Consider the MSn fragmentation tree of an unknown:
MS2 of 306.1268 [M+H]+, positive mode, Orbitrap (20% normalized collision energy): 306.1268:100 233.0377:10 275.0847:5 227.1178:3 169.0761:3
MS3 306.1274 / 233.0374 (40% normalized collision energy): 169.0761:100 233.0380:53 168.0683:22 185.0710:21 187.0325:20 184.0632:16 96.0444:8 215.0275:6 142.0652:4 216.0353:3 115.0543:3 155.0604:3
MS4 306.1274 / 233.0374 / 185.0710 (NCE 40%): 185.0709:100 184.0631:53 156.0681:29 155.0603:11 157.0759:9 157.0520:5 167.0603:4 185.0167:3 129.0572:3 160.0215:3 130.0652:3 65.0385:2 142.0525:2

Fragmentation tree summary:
C15H20N3O2S+, minus C4H11N gives C11H9N2O2S+, minus OS gives C11H9N2O+
{"formula": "C15H19N3O2S", "smiles": "CNS(=O)(=O)c1cccnc1Nc1cccc(C(C)C)c1"}
